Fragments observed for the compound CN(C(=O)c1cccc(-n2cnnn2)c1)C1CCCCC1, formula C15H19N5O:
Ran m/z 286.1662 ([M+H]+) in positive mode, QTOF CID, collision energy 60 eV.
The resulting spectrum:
strong (>30%): 90.034
medium (5-30%): 77.039 [C6H5+] 92.050 [C6H6N+] 116.038 117.045 119.062 143.048
weak (<5%): 75.025 [C6H3+] 78.046 [C6H6+] 102.034 [C7H4N+] 118.053 158.074
CCS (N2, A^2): 243.8
